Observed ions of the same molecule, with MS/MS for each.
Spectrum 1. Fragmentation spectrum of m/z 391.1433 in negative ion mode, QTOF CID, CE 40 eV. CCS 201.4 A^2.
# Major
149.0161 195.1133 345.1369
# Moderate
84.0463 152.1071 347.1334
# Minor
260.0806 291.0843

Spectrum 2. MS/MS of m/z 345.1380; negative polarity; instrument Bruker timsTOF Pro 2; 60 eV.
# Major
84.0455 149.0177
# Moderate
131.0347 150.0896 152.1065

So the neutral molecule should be 346.1451 from 391.1433 as [M+HCOO]-; 346.1453 from 345.1380 as [M-H]-.
FORMULA	C19H23ClN2O2
FRAGMENTS	from the [M+HCOO]- precursor, 345.1369 C19H22ClN2O2-; 195.1133 C10H15N2O2-; 152.1071 C9H14NO-; 149.0161 C9H6Cl-; 84.0463 C4H6NO-
SMILES	O=C(NC1CCc2cc(Cl)ccc21)C1CCN(C(=O)C2CC2)CC1
